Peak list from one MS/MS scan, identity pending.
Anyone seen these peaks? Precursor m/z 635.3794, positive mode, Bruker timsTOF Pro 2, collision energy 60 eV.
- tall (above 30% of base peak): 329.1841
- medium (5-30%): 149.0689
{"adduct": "[2M+Na]+", "precursor_ion": "C34H52N4NaO6+", "formula": "C17H26N2O3", "smiles": "NC(=O)N1CCCC1COC(=O)C1C2CC3CC(C2)CC1C3", "name": "(1-carbamoylpyrrolidin-2-yl)methyl adamantane-2-carboxylate"}
